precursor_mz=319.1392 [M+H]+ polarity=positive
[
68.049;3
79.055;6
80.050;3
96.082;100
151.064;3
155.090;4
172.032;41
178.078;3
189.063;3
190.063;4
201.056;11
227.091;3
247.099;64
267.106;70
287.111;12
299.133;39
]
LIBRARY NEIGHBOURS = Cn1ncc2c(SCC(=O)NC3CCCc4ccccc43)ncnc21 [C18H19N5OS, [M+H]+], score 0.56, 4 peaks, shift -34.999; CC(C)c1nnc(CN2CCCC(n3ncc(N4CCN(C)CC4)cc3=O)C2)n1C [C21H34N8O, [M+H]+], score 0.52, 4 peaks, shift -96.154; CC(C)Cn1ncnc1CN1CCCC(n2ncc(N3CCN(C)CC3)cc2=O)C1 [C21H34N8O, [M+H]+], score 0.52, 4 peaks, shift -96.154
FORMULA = C13H17F3N4O2
NEUTRAL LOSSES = FH (hydrogen fluoride) to 299.133, CH4O (methanol) to 287.111
GROUPS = methoxy, urea, pyrazole, trifluoromethyl
SMILES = COCC1=CCN(C(=O)Nc2cn(C)nc2C(F)(F)F)CC1
INSTRUMENT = Bruker timsTOF Pro 2
COLLISION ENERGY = 20 eV
